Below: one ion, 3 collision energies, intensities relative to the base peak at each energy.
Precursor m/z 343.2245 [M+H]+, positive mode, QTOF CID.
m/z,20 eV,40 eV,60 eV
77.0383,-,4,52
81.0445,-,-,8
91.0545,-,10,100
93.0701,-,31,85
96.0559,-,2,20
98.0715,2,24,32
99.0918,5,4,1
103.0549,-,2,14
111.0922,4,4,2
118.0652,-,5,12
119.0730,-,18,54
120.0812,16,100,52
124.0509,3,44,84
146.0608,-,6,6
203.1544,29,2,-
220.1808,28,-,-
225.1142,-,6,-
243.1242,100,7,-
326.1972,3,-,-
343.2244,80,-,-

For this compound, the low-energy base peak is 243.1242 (C13H15N4O+) and the high-energy base peak is 91.0545 (C7H7+).
1. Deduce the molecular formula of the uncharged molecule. C18H26N6O
2. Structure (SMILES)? C1CN(C)CCN1Cc1ccc(CNC(=O)Nc2ccn(C)n2)cc1
